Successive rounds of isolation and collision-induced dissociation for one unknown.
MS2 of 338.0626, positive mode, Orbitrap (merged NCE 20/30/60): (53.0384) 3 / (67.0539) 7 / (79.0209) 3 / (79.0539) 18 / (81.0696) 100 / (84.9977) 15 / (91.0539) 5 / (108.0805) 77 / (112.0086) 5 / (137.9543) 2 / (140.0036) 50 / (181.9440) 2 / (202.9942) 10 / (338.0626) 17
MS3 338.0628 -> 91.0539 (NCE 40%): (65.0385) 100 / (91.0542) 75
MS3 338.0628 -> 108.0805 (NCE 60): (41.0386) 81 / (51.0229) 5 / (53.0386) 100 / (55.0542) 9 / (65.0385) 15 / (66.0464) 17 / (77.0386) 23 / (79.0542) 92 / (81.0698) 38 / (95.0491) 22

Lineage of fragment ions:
C14H16N3O3S2+ -(C7H9N3O3S2)-> C7H7+
C14H16N3O3S2+ -(C7H6N2O3S2)-> C7H10N+
1. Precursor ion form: [M+H]+
2. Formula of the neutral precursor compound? C14H15N3O3S2
3. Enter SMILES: CS(=O)(=O)c1sccc1-c1noc(C2(C#N)CCCCC2)n1
4. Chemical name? 1-[3-(2-methanesulfonylthiophen-3-yl)-1,2,4-oxadiazol-5-yl]cyclohexane-1-carbonitrile
